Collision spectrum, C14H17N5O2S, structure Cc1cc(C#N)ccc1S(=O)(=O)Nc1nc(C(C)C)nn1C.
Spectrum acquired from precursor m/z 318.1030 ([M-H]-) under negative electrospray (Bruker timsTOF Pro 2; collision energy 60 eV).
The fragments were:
89.029:3%
95.036:3% = C3H3N4-
108.057:3% = C5H6N3-
110.073:12% = C5H8N3-
114.035:5% = C8H4N-
116.052:15% = C8H6N-
118.030:4%
121.051:3% = C5H5N4-
124.076:20%
131.038:32%
131.063:4%
132.046:20%
132.999:4% = C7H3NS-
134.007:100% = C7H4NS-
137.083:11% = C6H9N4-
139.099:10% = C6H11N4-
156.058:35%
162.002:36% = C8H4NOS-
220.018:3%
238.108:6%
Ion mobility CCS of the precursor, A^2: 172.8
